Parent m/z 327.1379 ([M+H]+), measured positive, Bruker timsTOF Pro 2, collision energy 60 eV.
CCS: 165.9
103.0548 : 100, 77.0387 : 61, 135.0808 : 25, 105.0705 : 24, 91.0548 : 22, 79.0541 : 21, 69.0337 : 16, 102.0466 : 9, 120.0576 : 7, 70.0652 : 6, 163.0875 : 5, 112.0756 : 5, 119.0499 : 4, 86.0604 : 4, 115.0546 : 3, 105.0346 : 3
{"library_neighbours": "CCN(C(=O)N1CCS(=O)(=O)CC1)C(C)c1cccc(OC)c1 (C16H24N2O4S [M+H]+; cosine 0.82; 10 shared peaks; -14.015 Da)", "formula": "C15H22N2O4S", "diagnostic_ions": "91.0548 = benzyl/tropylium, 77.0387 = phenyl", "groups": "lactam; methoxy; sulfonamide; benzene ring", "smiles": "COCCc1ccc(S(=O)(=O)N2CCNC(=O)CC2C)cc1"}
